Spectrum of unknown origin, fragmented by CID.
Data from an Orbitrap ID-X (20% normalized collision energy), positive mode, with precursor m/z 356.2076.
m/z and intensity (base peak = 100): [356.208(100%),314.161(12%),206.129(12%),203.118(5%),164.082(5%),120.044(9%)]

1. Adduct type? [M+H]+
2. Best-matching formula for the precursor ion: C19H26N5O2+
3. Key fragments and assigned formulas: 314.161 C16H20N5O2+, 206.129 C11H16N3O+, 120.044 C7H6NO+
4. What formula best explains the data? C19H25N5O2
5. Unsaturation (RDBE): 10
6. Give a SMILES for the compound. CCCOc1nccnc1N1CCC(N(C)C(=O)c2ccc(C)nc2)C1
7. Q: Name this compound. N,6-DIMETHYL-N-[1-(3-PROPOXYPYRAZIN-2-YL)PYRROLIDIN-3-YL]PYRIDINE-3-CARBOXAMIDE
